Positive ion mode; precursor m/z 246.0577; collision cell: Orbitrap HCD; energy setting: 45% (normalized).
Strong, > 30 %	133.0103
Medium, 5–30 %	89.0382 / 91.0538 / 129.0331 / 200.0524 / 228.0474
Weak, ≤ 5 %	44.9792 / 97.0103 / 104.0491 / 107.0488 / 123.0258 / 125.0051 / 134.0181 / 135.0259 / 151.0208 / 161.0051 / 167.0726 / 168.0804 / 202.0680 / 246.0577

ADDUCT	[M+H]+
FRAGMENTS	228.0474 C13H10NOS+, 200.0524 C12H10NS+
NEUTRAL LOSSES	H2O (water) to 228.0474; CH2O2 (formic acid (or H2O + CO)) to 200.0524
FORMULA	C13H11NO2S
SMILES	c1ccccc1-c1nc(C2CC2)sc1C(=O)O
